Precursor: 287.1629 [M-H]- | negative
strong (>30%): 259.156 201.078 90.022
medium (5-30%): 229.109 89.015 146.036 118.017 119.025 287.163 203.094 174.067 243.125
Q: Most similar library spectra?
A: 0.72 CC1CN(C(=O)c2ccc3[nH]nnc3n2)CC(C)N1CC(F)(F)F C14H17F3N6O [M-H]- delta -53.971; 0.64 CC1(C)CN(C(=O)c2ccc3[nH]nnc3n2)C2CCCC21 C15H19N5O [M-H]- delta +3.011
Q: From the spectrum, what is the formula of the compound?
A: C14H20N6O
Q: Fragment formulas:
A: 203.094 C10H11N4O-, 201.078 C10H9N4O-
Q: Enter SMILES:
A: CCC(C)N1CCN(C(=O)c2ccc3[nH]nnc3n2)CC1
Q: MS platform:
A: Bruker timsTOF Pro 2
Q: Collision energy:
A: 40 eV
Q: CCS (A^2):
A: 177.9
